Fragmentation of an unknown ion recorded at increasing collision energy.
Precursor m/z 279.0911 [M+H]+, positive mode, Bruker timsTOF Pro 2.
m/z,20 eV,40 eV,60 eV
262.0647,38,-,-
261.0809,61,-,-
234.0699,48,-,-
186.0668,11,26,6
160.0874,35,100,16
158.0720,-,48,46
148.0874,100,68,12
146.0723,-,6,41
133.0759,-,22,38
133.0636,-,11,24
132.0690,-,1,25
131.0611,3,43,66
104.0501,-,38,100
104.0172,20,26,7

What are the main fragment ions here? 262.0647 C12H12N3O2S+, 261.0809 C12H13N4OS+, 234.0699 C11H12N3OS+, 186.0668 C10H8N3O+, 160.0874 C9H10N3+, 158.0720 C9H8N3+, 148.0874 C8H10N3+, 146.0723 C8H8N3+. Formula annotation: C12H14N4O2S. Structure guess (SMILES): Cc1ccc(NC(=O)CSCC(N)=O)c2[nH]ncc12.
